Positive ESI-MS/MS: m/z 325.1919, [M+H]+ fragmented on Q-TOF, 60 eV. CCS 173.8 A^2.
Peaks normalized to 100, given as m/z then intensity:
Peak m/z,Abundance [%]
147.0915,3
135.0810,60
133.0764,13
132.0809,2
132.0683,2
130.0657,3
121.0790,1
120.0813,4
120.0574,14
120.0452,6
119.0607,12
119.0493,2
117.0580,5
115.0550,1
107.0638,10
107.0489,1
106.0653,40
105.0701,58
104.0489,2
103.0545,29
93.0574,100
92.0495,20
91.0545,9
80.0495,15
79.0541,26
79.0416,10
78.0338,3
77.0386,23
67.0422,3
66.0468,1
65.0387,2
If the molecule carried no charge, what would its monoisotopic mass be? 324.1838. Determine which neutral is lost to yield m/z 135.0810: C11H14N2O. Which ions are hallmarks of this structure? 77.0386 = phenyl. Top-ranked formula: C20H24N2O2. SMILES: COc1ccc(C(C)CC(=O)N(Cc2ccncc2)C2CC2)cc1.
